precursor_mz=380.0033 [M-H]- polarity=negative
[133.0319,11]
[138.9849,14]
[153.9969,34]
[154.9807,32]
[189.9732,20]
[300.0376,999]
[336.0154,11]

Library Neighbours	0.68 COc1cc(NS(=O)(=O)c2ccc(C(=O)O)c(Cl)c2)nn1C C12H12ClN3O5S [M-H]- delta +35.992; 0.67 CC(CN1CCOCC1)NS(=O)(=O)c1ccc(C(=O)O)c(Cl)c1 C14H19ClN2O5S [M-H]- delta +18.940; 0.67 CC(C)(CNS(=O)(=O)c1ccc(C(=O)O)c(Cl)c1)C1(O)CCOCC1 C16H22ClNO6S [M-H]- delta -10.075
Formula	C13H16ClNO6S2
Precursor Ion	C13H15ClNO6S2-
Smiles	O=C(O)c1ccc(S(=O)(=O)NCC2CCCS(=O)(=O)C2)cc1Cl
Instrument	Bruker timsTOF Pro 2
Collision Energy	40 eV
Ccs	177.3
